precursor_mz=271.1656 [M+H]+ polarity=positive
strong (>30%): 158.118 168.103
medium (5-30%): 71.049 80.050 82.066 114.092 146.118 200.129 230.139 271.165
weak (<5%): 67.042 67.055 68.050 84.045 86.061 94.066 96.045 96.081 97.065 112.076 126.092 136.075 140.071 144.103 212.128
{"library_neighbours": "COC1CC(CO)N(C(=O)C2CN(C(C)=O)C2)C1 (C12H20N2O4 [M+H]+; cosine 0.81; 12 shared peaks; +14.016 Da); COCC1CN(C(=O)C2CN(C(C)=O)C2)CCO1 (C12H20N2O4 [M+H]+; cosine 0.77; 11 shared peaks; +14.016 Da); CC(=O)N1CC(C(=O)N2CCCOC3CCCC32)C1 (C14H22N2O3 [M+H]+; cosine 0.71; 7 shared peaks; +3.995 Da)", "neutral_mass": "270.1580", "formula": "C13H22N2O4", "fragments": "200.129 C10H18NO3+, 168.103 C9H14NO2+, 158.118 C8H16NO2+, 114.092 C6H12NO+, 82.066 C5H8N+", "smiles": "COCC1CC(OC)CN1C(=O)C1CN(C(C)=O)C1", "name": "1-{3-[(2S,4R)-4-methoxy-2-(methoxymethyl)pyrrolidine-1-carbonyl]azetidin-1-yl}ethan-1-one", "instrument": "Bruker timsTOF Pro 2", "collision_energy": "20/40/60 eV combined", "ccs": "163.8"}
